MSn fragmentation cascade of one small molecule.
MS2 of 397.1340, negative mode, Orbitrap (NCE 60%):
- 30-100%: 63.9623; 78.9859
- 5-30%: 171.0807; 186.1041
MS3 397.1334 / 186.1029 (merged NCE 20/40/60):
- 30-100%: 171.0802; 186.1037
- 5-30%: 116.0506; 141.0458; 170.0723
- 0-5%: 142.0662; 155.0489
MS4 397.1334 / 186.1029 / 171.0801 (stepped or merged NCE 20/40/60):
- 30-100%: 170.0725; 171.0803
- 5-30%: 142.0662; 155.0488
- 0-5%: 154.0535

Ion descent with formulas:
C20H21N4O3S-, minus C9H9NO3S gives C11H12N3-, minus CH3 gives C10H9N3-
{"adduct": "[M-H]-", "formula": "C20H22N4O3S", "smiles": "Cc1nn(C)c(NC(=O)Nc2ccc(CS(C)(=O)=O)cc2)c1-c1ccccc1", "name": "3-(1,3-dimethyl-4-phenyl-1H-pyrazol-5-yl)-1-[4-(methanesulfonylmethyl)phenyl]urea"}
